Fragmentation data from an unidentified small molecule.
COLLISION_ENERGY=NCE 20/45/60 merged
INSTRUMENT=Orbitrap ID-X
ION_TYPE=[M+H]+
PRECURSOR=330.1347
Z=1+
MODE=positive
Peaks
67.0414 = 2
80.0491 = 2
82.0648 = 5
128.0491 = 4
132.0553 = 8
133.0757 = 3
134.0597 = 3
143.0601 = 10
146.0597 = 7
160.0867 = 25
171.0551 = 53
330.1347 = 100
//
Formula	C19H15N5O
Smiles	C1CC1c1cn2nc(C(=O)Nc3cccc4ncccc34)ccc2n1
